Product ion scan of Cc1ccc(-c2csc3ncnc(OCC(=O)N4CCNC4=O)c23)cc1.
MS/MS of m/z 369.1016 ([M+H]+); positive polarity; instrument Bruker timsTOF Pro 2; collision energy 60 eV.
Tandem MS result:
peaks = [(127.0516,180,"C5H7N2O2+"),(129.0704,170),(154.0657,325),(166.0657,45),(167.0736,54),(171.0270,181),(173.0423,121),(181.0770,146),(192.0692,53),(198.0384,267),(200.0539,420),(210.0384,80,"C13H8NS+"),(224.0412,213),(225.0494,1000,"C13H9N2S+"),(226.0325,54,"C13H8NOS+"),(227.0641,208,"C13H11N2S+")]
Ion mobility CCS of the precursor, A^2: 186.9
